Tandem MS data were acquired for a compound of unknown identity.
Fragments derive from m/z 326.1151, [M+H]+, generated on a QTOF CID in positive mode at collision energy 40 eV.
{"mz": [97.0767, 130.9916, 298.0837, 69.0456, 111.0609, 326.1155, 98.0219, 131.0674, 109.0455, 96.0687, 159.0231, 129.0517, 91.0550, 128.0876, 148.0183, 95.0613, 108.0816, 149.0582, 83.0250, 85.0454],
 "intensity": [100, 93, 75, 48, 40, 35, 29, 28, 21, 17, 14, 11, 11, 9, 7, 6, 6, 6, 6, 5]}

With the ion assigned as [M+H]+, the free molecule has mass 326.1151 - 1.0073 = 325.1078.
Of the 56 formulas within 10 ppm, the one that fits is C12H18F3N3O2S (+2.0 ppm, RDBE 4).
Can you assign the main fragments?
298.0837 C10H15F3N3O2S+, loss of ethylene (C2H4)
131.0674 C7H9F2+, loss of C5H10FN3O2S
130.9916 C3H3N2O2S+, loss of C9H16F3N
111.0609 C7H8F+, loss of C5H11F2N3O2S
98.0219 C2H3F3N+, loss of C10H16N2O2S
97.0767 C5H9N2+, loss of C7H10F3NO2S
69.0456 C3H5N2+, loss of C9H14F3NO2S
Portions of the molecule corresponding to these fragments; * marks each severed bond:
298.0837 *n1cc(S(=O)(=O)NC(C2CCCC2)C(F)(F)F)cn1
130.9916 *n1cc(S(*)(=O)=O)cn1
98.0219 *NC(*)C(F)(F)F
97.0767 *c1cnn(CC)c1
The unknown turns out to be N-(1-cyclopentyl-2,2,2-trifluoroethyl)-1-ethyl-1H-pyrazole-4-sulfonamide; its formula is C12H18F3N3O2S and its SMILES is CCn1cc(S(=O)(=O)NC(C2CCCC2)C(F)(F)F)cn1.
